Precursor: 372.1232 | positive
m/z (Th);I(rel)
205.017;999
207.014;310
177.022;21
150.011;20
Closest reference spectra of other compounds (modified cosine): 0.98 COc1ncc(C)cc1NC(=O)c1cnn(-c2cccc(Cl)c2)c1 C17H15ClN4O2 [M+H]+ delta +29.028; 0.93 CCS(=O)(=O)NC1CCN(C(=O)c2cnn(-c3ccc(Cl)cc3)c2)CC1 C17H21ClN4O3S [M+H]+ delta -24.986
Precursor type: [M+H]+
Neutral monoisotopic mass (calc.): 371.1149
What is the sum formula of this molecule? C18H18ClN5O2
Formula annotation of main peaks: 205.017 C10H6ClN2O+
Identify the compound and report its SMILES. O=C(c1cnn(-c2ccc(Cl)cc2)c1)N1CCN(Cc2ccon2)CC1
MS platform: Bruker timsTOF Pro 2
Collision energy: 40 eV
Collision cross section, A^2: 198.0
